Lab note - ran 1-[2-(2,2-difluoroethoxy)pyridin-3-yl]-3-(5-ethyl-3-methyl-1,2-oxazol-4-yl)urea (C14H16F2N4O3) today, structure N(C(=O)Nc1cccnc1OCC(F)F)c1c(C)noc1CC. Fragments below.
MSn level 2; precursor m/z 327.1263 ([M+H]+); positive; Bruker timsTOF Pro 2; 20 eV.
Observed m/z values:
TALL (> 30 %)	127.087 [C6H11N2O+], 201.047 [C8H7F2N2O2+], 327.127 [C14H17F2N4O3+]
MEDIUM (5–30 %)	100.076, 110.060 [C6H8NO+], 175.068 [C7H9F2N2O+], 271.101 [C11H13F2N4O2+]
SHORT (≤ 5 %)	86.060, 110.048 [C5H6N2O+], 137.035, 228.095
Ion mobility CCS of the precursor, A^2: 171.6
